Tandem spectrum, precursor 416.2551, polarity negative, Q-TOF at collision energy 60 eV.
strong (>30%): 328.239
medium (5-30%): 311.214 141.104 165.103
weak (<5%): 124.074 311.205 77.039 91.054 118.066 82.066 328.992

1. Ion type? [M+HCOO]-
2. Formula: C22H33N3O2
3. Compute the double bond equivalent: 8
4. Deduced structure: CC(=O)NC1(C(=O)NCC2CCCN(Cc3ccccc3)C2)CCCCC1
5. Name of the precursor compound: N-[(1-benzylpiperidin-3-yl)methyl]-1-acetamidocyclohexane-1-carboxamide
